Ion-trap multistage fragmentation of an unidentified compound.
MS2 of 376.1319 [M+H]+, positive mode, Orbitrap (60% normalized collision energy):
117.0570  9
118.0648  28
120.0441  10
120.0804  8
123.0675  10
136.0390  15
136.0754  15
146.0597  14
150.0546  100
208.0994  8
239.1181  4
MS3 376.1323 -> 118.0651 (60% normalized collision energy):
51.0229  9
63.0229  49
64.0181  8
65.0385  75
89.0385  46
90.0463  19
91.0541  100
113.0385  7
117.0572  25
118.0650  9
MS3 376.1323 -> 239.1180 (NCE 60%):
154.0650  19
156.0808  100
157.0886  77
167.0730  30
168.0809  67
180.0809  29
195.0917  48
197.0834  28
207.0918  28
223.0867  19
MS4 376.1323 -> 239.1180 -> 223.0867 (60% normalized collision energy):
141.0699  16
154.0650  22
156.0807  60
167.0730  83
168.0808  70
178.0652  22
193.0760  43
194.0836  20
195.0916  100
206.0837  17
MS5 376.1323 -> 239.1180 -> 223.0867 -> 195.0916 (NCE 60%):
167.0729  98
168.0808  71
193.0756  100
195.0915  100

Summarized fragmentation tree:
C18H22N3O4S+ -(C10H14N2O4S)-> C8H8N+
C18H22N3O4S+ -(C3H7NO3S)-> C15H15N2O+ -(CH4)-> C14H11N2O+ -(CO)-> C13H11N2+
Chemical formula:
C18H21N3O4S
Propose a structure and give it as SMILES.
CCNS(=O)(=O)c1ccc2c(c1)N(C(=O)Cc1ccc(OC)cn1)CC2
Compound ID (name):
N-ethyl-1-[2-(5-methoxypyridin-2-yl)acetyl]-2,3-dihydro-1H-indole-6-sulfonamide
